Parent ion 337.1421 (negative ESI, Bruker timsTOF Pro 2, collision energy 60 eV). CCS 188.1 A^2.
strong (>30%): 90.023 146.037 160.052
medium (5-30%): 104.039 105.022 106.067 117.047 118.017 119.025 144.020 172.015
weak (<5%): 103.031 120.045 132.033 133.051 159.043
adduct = [M-H]-
neutral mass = 338.1491
precursor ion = C17H17N6O2-
fragments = 146.037 C7H4N3O-; 144.020 C7H2N3O-; 133.051 C6H5N4-; 120.045 C7H6NO-; 106.067 C7H8N-
formula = C17H18N6O2
rdbe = 12
groups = amide; benzene ring; pyridine
smiles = Cc1ccc(NC(=O)CN(C)C(=O)c2cnc3c(c2)nnn3C)cc1
